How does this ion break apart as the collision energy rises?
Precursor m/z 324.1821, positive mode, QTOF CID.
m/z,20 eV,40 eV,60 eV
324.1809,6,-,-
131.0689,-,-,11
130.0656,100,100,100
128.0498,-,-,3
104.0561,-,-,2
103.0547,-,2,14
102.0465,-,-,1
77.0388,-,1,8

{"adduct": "[M+H]+", "formula": "C18H21N5O", "smiles": "c1c[nH]c2cccc(CNCC3CCn4ncc(C(N)=O)c4C3)c12"}
